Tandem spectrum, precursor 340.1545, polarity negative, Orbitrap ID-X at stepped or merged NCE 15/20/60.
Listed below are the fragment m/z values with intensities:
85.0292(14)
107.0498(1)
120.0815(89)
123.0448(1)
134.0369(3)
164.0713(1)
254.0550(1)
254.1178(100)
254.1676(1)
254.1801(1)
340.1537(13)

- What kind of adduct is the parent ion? [M-H]-
- Top-ranked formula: C20H23NO4
- Identify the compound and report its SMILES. Cc1cc(C)cc(NC(=O)Cc2ccc(OC(C)(C)C(=O)O)cc2)c1
- Name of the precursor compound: Efaproxiral
